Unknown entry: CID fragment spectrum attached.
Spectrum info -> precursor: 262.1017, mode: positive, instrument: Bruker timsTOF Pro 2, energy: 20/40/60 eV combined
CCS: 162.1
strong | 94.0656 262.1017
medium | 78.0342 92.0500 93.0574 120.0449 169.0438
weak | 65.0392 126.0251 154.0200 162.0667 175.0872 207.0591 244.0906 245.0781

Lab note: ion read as [M+H]+, so M = 262.1017 - 1.0073 = 261.0944 Da.
The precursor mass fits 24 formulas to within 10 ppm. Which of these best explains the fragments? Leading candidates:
C10H16FN3O2S -1.2 ppm, 89%
C5H17ClFN7S +2.1 ppm, 87%
C13H15N3OS +3.2 ppm, 97%
C11H17FNO3P +5.4 ppm, 93%
Note: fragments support C13H15N3OS best. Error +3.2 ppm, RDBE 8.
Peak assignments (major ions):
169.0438 C7H9N2OS+, loss of C6H7N
154.0200 C6H6N2OS+, loss of C7H10N
120.0449 C7H6NO+, loss of C6H10N2S
94.0656 C6H8N+, loss of C7H8N2OS
93.0574 C6H7N+, loss of C7H9N2OS
92.0500 C6H6N+, loss of C7H10N2OS
78.0342 C5H4N+, loss of C8H12N2OS
Substructures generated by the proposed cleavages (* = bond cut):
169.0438 *C(=O)Nc1nc(CC)c(C)s1
120.0449 *C(=O)c1ccc(C)nc1
94.0656 *c1ccc(C)nc1
93.0574 *c1ccc(C)nc1
With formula C13H15N3OS, the structure that explains the spectrum is O=C(Nc1nc(CC)c(C)s1)c1ccc(C)nc1.
